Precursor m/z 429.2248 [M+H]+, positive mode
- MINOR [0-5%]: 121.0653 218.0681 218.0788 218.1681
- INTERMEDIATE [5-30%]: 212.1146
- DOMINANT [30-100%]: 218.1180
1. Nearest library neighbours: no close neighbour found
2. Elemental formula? C21H28N6O4
3. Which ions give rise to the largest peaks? 218.1180 C13H16NO2+; 212.1146 C8H14N5O2+
4. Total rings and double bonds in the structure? 11
5. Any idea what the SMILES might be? CNC(=O)Cn1nc(NC(=O)NC(C)c2ccc(OCC(=O)NC3CC3)cc2)cc1C
6. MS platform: Orbitrap ID-X
7. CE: NCE 15%
